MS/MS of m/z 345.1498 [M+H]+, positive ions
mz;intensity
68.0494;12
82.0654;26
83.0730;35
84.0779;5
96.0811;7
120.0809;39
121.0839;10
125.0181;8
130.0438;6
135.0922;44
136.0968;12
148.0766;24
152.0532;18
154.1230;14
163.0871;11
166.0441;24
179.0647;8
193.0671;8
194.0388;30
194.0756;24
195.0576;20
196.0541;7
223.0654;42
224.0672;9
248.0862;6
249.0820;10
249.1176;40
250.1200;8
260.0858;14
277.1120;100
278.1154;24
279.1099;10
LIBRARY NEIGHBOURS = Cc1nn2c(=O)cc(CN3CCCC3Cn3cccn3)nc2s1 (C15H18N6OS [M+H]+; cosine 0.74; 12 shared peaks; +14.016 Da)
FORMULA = C16H20N6OS
FRAGMENTS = 277.1120 C13H17N4OS+; 249.1176 C12H17N4S+; 223.0654 C9H11N4OS+; 135.0922 C8H11N2+; 120.0809 C8H10N+
RDBE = 10
GROUPS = tertiary amine, pyrrolidine, pyrazole, pyrimidine
NAME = 2-ethyl-7-({2-[(1H-pyrazol-1-yl)methyl]pyrrolidin-1-yl}methyl)-5H-[1,3,4]thiadiazolo[3,2-a]pyrimidin-5-one
SMILES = CCc1nn2c(=O)cc(CN3CCCC3Cn3cccn3)nc2s1
INSTRUMENT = Bruker timsTOF Pro 2
COLLISION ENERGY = 40 eV
CCS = 182.0
